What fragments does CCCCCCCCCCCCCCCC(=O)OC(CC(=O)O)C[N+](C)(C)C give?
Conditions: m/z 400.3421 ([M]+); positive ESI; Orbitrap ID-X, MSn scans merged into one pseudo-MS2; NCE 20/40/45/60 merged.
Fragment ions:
57.0336 44 C3H5O+
57.0699 28 C4H9+
60.0807 92 C3H10N+
84.0807 33 C5H10N+
85.0284 999 C4H5O2+
144.1020 30 C7H14NO2+
341.2684 64 C20H37O4+
400.3421 703 C23H46NO4+
